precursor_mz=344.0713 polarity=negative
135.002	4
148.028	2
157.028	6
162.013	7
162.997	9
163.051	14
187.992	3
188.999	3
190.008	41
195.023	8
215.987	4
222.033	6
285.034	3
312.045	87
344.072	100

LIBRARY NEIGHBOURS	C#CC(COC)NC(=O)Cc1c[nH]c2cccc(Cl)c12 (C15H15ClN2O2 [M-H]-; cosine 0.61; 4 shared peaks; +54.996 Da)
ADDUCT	[M-H]-
FORMULA	C16H15N3O4S
SMILES	c1[nH]c(C(=O)OC)cc1-c1csc(NC(=O)c2ccoc2CC)n1
INSTRUMENT	Bruker timsTOF Pro 2
COLLISION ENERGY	20/40/60 eV combined
CCS	188.5
